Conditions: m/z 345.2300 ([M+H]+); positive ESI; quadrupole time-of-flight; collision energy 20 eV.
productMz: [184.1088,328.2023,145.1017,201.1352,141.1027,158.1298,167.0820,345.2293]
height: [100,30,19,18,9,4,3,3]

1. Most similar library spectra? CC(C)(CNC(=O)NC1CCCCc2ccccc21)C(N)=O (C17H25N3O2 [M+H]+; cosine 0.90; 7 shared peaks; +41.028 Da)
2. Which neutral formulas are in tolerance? C9H29FN10OS (-1.0 ppm), C19H28N4O2 (+4.4 ppm), C9H26F2N10O2 (+5.5 ppm), C16H32ClF3N2 (+6.1 ppm); 22 CHNOPSFCl formulas within 10 ppm
3. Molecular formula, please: C19H28N4O2
4. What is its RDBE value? 8
5. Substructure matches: urea; benzene ring; piperidine
6. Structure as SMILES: NC(=O)NCC1CCCN(C(=O)NC2CCCCc3ccccc32)C1
7. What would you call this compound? 3-[(carbamoylamino)methyl]-N-{6,7,8,9-tetrahydro-5H-benzo[7]annulen-5-yl}piperidine-1-carboxamide
